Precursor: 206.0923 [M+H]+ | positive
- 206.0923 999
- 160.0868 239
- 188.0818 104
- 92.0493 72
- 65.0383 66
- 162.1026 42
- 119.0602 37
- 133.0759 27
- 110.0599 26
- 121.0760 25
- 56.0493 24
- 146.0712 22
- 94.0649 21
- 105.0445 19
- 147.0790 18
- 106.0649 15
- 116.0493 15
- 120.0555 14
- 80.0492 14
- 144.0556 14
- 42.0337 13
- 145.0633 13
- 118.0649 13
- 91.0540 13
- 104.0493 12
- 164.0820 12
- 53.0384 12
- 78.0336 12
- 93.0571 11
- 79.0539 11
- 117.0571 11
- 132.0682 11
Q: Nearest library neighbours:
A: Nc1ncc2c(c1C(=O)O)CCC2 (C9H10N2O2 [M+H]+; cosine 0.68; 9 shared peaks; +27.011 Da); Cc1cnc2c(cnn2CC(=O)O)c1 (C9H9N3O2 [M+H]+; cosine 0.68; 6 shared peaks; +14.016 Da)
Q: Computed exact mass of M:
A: 205.0851
Q: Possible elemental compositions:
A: C10H11N3O2 (-0.5 ppm), C5H12ClN7 (+3.7 ppm)
Q: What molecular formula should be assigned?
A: C10H11N3O2
Q: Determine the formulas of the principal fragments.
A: 188.0818 C10H10N3O+, 162.1026 C9H12N3+, 160.0868 C9H10N3+
Q: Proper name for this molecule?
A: 1,3,6-trimethyl-1H-pyrazolo[3,4-b]pyridine-5-carboxylic acid
Q: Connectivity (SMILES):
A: Cc1nc2c(cc1C(=O)O)c(C)nn2C
Q: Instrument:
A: Orbitrap ID-X
Q: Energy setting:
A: NCE 20/45/60 merged
